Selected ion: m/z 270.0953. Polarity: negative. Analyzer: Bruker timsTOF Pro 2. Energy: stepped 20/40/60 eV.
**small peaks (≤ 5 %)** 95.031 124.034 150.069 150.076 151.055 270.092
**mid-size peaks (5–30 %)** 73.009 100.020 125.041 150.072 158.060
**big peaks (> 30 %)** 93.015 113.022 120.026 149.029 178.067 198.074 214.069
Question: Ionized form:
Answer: [M-H]-
Question: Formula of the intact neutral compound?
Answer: C13H15F2NO3
Question: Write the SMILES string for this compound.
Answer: CCC(=O)N(CCC(=O)O)Cc1cccc(F)c1F
